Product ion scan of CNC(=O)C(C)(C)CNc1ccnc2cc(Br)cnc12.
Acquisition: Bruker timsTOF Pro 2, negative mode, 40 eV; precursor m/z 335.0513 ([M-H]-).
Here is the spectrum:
m/z 335.052(5); 221.966(100); 100.076(9); 78.920(97).
